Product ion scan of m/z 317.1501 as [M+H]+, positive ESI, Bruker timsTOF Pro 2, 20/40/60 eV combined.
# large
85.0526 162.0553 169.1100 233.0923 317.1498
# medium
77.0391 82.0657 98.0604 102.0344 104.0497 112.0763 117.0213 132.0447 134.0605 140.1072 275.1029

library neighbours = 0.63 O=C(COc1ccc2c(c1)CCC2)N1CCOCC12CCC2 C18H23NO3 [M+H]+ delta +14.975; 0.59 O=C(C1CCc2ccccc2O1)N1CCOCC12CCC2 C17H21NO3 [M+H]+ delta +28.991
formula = C17H20N2O4
precursor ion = C17H21N2O4+
smiles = COc1cc(OCC(=O)N2CCOCC2C2CC2)ccc1C#N
